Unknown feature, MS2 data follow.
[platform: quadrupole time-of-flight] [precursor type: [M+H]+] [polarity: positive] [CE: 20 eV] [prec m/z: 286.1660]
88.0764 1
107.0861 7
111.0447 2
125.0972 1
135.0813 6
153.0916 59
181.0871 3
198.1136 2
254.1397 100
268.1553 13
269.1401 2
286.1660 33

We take [M+H]+, so the intact neutral weighs 286.1660 - 1.0073 = 285.1587 Da.
10 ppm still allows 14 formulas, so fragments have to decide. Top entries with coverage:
C14H23NO5 +3.9 ppm, 99%
C12H25F2NO2S +4.6 ppm, 58%
C12H20FN5O2 -4.8 ppm, 38%
C13H24N3O2P -6.6 ppm, 38%
C8H24N5O4P +7.5 ppm, 36%
Preferred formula C14H23NO5 -- +3.9 ppm, RDBE 4, strongest fragment support.
Main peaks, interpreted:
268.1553 C14H22NO4+, loss of water (H2O)
254.1397 C13H20NO4+, loss of methanol (CH4O)
181.0871 C10H13O3+, loss of C4H11NO2
153.0916 C9H13O2+, loss of C5H11NO3
135.0813 C9H11O+, loss of C5H13NO4
107.0861 C8H11+, loss of C6H13NO5
Here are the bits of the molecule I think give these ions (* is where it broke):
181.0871 *C(=O)C12CCC(C(=O)O)(CC1)CC2
153.0916 *C12CCC(C(=O)O)(CC1)CC2
107.0861 *C12CCC(*)(CC1)CC2
The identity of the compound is COC(CO)CNC(=O)C12CCC(C(=O)O)(CC1)CC2, formula C14H23NO5.
